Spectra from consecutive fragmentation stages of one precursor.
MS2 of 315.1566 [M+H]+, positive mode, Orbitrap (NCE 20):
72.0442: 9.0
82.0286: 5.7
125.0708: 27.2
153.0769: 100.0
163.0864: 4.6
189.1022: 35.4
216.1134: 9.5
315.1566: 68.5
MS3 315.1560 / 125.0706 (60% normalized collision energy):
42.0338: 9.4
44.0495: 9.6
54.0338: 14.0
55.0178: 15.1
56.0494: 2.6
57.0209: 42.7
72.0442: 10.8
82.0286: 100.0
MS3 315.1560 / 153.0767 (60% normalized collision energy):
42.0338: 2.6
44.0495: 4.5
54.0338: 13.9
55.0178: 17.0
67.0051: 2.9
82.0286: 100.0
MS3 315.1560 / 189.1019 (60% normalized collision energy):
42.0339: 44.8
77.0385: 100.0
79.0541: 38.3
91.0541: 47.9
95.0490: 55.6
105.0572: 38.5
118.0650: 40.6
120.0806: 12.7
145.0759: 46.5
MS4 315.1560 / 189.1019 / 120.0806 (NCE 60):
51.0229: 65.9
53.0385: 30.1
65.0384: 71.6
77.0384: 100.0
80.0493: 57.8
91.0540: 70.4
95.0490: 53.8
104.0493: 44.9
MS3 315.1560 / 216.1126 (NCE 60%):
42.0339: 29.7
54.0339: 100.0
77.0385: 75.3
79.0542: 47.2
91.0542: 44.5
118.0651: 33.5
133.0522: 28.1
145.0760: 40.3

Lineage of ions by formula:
C15H19N6O2+, minus C9H10N2O gives C6H9N4O+
C15H19N6O2+, minus C4H6N4O gives C11H13N2O+
C15H19N6O2+, minus C3H5N3O gives C12H14N3O+
{"formula": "C15H18N6O2", "smiles": "Cc1nn(CCNC(=O)c2cn(C)nn2)c(C)c1-c1ccco1"}
